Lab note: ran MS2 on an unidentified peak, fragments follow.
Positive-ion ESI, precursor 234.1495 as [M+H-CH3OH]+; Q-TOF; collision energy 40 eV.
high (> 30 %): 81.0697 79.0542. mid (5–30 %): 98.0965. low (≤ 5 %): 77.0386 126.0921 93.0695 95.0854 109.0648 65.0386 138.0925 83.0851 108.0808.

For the [M+H-CH3OH]+ case the neutral comes to 234.1495 + 31.0189 = 265.1684 Da.
Candidates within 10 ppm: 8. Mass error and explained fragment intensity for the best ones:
C15H23NO3 +2.4 ppm, 100%
C9H24N5O2P +6.3 ppm, 97%
C8H20FN7O2 +8.2 ppm, 97%
Equal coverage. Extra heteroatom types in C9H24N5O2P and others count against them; C15H23NO3 stands (+2.4 ppm, RDBE 5).
How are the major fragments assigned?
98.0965 C6H12N+, loss of C8H8O2
81.0697 C6H9+, loss of C8H11NO2
79.0542 C6H7+, loss of C8H13NO2
77.0386 C6H5+, loss of C8H15NO2
Structural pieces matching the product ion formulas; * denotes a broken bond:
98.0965 *NCC1(*)CCCC1
81.0697 *C1CC=CCC1
79.0542 *C1CC=CCC1
Structure: COC(=O)C1(CNC(=O)C2CC=CCC2)CCCC1 (C15H23NO3).
Isomers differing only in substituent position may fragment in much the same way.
